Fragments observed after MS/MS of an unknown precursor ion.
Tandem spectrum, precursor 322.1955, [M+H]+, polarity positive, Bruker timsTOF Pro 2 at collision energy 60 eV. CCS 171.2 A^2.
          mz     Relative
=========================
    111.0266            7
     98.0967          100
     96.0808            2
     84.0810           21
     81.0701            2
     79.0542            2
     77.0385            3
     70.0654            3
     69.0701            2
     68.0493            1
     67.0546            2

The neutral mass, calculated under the [M+H]+ assumption, is 322.1955 - 1.0073 = 321.1882 Da.
With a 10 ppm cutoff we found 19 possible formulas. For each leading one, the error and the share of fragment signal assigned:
C14H28FN3O2S -1.3 ppm, 98%
C17H27N3OS +2.3 ppm, 100%
C14H25F2N3O3 +5.7 ppm, 98%
C10H24FN9S +7.1 ppm, 100%
C17H27N3OS and C10H24FN9S tie on the fragments. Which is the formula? C17H27N3OS (+2.3 ppm, RDBE 6).
Reading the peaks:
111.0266 C6H7S+, loss of C11H21N3O
98.0967 C6H12N+, loss of C11H16N2OS
84.0810 C5H10N+, loss of C12H18N2OS; tetrahydropyridinium (piperidine type)
These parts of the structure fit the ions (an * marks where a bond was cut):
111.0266 *CCc1cccs1
84.0810 *CN1CCCC1
Identification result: 4-[(pyrrolidin-1-yl)methyl]-N-[2-(thiophen-2-yl)ethyl]piperidine-1-carboxamide (C17H27N3OS) with SMILES O=C(NCCc1cccs1)N1CCC(CN2CCCC2)CC1.
